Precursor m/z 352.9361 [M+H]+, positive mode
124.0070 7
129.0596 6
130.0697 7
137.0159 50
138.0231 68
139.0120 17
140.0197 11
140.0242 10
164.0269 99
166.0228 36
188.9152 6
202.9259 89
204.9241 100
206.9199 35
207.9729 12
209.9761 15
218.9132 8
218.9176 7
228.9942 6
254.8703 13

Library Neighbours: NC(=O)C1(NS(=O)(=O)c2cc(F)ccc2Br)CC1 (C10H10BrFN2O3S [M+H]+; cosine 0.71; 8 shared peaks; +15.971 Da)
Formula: C10H10BrClN2O3S
Precursor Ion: C10H11BrClN2O3S+
Smiles: NC(=O)C1(NS(=O)(=O)c2cc(Br)ccc2Cl)CC1
Instrument: Bruker timsTOF Pro 2
Collision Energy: 40 eV
Ccs: 164.9
